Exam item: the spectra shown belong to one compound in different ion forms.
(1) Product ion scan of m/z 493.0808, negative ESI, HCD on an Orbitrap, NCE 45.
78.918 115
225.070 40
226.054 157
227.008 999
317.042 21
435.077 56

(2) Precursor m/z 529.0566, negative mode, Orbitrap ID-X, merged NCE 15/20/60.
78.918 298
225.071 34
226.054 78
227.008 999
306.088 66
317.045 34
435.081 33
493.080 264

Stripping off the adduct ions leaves 494.0881 from 493.0808 as [M-H]-, 494.0872 from 529.0566 as [M+Cl]-.
Q: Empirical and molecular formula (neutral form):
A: C22H27BrN2O4S
Q: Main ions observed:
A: from the [M+Cl]- precursor, 493.080 C22H26BrN2O4S-; 227.008 C10H12BrO-; 78.918 Br-
Q: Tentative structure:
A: Cc1cc(OCC(=O)Nc2ccc(S(=O)(=O)N3CCCC3)cc2)c(C(C)C)cc1Br
Q: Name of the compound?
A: 2-(4-bromo-2-isopropyl-5-methylphenoxy)-N-[4-(1-pyrrolidinylsulfonyl)phenyl]acetamide
